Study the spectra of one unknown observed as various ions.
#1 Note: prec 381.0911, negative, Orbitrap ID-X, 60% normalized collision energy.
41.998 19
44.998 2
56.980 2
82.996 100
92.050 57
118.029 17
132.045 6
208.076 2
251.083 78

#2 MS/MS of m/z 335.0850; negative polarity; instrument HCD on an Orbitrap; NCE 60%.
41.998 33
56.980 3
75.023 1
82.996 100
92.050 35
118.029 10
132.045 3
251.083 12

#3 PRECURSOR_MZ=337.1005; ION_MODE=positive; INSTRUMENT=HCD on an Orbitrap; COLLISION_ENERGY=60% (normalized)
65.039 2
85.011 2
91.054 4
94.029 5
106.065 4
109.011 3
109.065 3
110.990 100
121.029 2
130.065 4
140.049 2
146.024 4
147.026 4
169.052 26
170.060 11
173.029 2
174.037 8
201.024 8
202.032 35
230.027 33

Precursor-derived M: 336.0929 from 381.0911 as [M+HCOO]-; 336.0923 from 335.0850 as [M-H]-; 336.0932 from 337.1005 as [M+H]+.
{"formula": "C19H16N2O2S", "fragments": "from the [M+H]+ precursor, 230.027 C12H8NO2S+, 202.032 C11H8NOS+, 201.024 C11H7NOS+, 174.037 C10H8NS+, 110.990 C5H3OS+", "smiles": "Cc1cccc(NC(=O)c2cccc(NC(=O)c3cccs3)c2)c1"}
